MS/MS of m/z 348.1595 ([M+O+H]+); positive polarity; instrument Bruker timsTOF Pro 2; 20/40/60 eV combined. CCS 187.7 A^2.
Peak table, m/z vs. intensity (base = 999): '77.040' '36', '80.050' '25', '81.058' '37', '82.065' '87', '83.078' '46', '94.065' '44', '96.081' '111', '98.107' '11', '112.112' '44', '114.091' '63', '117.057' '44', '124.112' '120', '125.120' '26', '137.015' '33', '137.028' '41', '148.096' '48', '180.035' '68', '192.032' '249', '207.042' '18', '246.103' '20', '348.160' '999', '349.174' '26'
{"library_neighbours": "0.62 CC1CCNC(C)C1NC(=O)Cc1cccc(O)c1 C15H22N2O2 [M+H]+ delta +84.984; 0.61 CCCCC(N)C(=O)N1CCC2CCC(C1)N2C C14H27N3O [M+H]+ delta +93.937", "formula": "C17H22ClN5", "fragments": "192.032 C9H7ClN3+; 124.112 C8H14N+; 96.081 C6H10N+; 94.065 C6H8N+; 82.065 C5H8N+", "rdbe": "9", "smiles": "CN1C2CCC1CC(NCc1cnn(-c3ccc(Cl)cc3)n1)C2"}
